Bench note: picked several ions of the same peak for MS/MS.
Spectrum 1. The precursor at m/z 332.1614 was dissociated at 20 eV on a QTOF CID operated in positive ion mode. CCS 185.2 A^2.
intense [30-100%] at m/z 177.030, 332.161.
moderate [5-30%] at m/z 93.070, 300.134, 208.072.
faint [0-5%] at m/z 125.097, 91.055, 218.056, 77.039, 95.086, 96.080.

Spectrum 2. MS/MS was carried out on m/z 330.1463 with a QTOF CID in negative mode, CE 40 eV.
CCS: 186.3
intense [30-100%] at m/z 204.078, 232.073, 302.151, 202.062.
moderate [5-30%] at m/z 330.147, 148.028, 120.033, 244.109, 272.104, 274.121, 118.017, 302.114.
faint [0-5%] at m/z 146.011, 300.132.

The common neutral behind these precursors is 331.1541 from 332.1614 as [M+H]+; 331.1536 from 330.1463 as [M-H]-.
Q: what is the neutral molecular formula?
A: C17H21N3O4
Q: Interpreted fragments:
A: from the [M-H]- precursor, 302.151 C16H20N3O3-, 232.073 C11H10N3O3-, 204.078 C10H10N3O2-, 202.062 C10H8N3O2-, 148.028 C7H4N2O2-
Q: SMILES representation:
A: COC1CC(N(C)C(=O)c2cnc3c(c2)NC(=O)CO3)C12CCC2
